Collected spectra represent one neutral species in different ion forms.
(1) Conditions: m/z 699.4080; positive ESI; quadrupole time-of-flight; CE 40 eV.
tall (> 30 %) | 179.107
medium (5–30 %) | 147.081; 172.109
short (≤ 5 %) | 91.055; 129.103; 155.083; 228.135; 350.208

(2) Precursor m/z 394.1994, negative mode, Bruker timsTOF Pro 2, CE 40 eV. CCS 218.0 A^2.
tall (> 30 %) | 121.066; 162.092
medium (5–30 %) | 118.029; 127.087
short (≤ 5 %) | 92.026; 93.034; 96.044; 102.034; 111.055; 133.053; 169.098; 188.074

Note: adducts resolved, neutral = 349.2004 from 699.4080 as [2M+H]+; 349.2012 from 394.1994 as [M+HCOO]-.
Which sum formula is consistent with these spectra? C18H27N3O4. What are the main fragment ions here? from the [2M+H]+ precursor, 350.208 C18H28N3O4+; 179.107 C11H15O2+; 172.109 C7H14N3O2+; 147.081 C10H11O+; 129.103 C6H13N2O+. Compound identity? 3-[1-(4-ethoxyphenyl)-2-methoxyethyl]-1-(1-methyl-6-oxopiperidin-3-yl)urea. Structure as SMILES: N(C(=O)NC(COC)c1ccc(OCC)cc1)C1CCC(=O)N(C)C1.
